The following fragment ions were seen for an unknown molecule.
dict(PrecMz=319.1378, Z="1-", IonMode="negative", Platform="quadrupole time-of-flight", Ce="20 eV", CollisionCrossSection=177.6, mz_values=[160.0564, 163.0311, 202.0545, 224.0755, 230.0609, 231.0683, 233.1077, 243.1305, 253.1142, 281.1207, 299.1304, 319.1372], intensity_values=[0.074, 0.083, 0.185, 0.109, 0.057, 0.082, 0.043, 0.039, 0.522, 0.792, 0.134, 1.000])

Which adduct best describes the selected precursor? [M-H]-
Neutral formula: C16H18F2N4O
What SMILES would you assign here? Cc1n[nH]nc1C(=O)N(Cc1cc(F)ccc1F)C1CCCC1
